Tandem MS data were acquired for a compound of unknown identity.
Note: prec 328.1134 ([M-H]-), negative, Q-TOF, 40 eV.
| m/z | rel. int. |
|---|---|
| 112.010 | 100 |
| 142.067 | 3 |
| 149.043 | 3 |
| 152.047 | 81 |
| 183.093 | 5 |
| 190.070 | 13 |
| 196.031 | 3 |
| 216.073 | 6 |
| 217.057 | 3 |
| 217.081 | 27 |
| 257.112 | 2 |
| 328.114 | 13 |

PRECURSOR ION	C17H18N3O2S-
FRAGMENTS	217.081 C12H13N2S-, 216.073 C12H12N2S-, 196.031 C8H8N2O2S-, 190.070 C11H12NS-, 112.010 C4H4N2S-
FORMULA	C17H19N3O2S
GROUPS	amide, lactam, benzene ring, thiazole
SMILES	Cc1cccc(Cc2sc(NC(=O)C3CCC(=O)N3)nc2C)c1
